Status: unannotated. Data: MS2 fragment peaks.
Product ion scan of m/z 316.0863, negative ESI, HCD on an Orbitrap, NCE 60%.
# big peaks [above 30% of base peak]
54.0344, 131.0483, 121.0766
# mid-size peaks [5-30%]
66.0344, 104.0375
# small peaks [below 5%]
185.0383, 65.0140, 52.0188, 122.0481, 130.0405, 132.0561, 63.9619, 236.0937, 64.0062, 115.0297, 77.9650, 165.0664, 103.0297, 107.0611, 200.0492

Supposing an [M-H]- ion, M works out to 316.0863 + 1.0073 = 317.0936 Da.
Accurate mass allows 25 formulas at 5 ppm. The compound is C14H15N5O2S (-3.4 ppm, 10 rings plus double bonds).
Candidate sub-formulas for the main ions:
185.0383 C7H9N2O2S-, loss of C7H5N3
131.0483 C7H5N3-, loss of C7H9N2O2S
121.0766 C7H9N2-, loss of C7H5N3O2S
104.0375 C6H4N2-, loss of C8H10N3O2S
66.0344 C4H4N-, loss of C10H10N4O2S
Explained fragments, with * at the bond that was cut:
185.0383 *S(=O)(=O)c1cc(C2CC2)nn1C
131.0483 *Nc1cccc2[nH]ncc12
121.0766 *c1cc(C2CC2)nn1C
104.0375 *c1cc(C2CC2)nn1*
Which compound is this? 3-cyclopropyl-N-(1H-indazol-4-yl)-1-methyl-1H-pyrazole-5-sulfonamide, C14H15N5O2S, SMILES Cn1nc(C2CC2)cc1S(=O)(=O)Nc1cccc2[nH]ncc12.
